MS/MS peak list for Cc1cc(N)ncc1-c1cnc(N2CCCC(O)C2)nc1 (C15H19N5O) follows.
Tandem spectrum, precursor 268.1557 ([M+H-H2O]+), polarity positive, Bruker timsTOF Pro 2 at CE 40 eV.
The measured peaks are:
185.083|10
199.098|8
202.106|9
214.109|36
240.125|100
